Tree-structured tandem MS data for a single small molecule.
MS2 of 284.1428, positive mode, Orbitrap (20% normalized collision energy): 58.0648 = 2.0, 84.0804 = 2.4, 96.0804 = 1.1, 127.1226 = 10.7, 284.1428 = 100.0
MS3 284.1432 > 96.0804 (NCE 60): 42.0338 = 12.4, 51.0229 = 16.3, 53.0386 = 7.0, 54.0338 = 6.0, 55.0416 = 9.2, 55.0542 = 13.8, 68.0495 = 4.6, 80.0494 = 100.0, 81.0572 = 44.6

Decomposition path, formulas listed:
C13H22N3O2S+ -(C7H12N2O2S)-> C6H10N+
1. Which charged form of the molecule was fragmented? [M+H]+
2. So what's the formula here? C13H21N3O2S
3. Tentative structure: CN1CCN(C)C(CNS(=O)(=O)c2ccccc2)C1
